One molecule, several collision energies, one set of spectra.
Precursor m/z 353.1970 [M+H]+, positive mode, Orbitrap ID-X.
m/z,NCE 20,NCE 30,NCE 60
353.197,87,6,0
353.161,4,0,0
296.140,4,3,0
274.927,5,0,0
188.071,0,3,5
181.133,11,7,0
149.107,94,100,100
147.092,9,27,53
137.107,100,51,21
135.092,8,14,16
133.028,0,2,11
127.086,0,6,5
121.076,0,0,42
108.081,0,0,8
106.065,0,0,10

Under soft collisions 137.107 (C8H13N2+) leads; under hard collisions 149.107 (C9H13N2+) leads.
Q: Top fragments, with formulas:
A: 149.107 C9H13N2+, 147.092 C9H11N2+, 137.107 C8H13N2+, 135.092 C8H11N2+, 133.028 C8H5O2+, 121.076 C7H9N2+
Q: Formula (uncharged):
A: C20H24N4O2
Q: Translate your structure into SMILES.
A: Cn1nc2c(c1CNC(=O)c1cccc(C(=O)NC3CC3)c1)CCCC2
